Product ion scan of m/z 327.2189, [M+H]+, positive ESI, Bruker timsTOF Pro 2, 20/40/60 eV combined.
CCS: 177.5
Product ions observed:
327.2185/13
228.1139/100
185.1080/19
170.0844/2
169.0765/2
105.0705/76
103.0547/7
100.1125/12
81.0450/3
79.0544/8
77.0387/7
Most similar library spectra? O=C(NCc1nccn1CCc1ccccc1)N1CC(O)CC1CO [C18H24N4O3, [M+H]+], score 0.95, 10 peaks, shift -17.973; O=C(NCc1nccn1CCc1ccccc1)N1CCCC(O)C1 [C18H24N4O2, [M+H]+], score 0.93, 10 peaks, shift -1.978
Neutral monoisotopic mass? 326.2107
Formula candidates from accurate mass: C9H27FN10S (-2.7 ppm), C19H26N4O (+2.9 ppm), C13H28F2N4O3 (-4.1 ppm), C19H34S2 (+4.4 ppm), C13H31ClN4O3 (+9.7 ppm); 19 CHNOPSFCl formulas within 10 ppm
Based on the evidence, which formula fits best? C19H26N4O
Give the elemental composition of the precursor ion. C19H27N4O+
Peak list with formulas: 228.1139 C13H14N3O+, 185.1080 C12H13N2+, 105.0705 C8H9+, 103.0547 C8H7+, 100.1125 C6H14N+, 79.0544 C6H7+, 77.0387 C6H5+
Which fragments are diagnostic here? 77.0387 = phenyl
Q: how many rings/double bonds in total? 9
Which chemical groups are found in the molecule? urea; benzene ring; imidazole
Write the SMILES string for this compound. O=C(NCc1nccn1CCc1ccccc1)N1CCCCCC1
